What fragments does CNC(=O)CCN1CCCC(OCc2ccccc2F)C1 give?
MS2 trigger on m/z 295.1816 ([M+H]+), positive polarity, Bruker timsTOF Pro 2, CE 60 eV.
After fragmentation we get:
strong (>30%): 109.0451
medium (5-30%): 83.0291 96.0812
weak (<5%): 70.0650 98.0968
